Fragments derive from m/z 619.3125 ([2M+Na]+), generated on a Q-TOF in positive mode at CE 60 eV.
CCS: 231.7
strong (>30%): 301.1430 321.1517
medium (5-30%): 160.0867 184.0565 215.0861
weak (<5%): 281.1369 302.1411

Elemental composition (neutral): C14H20F2N4O
Annotated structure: O=C(NCC1CCCC1(F)F)N1CCC(n2cccn2)C1
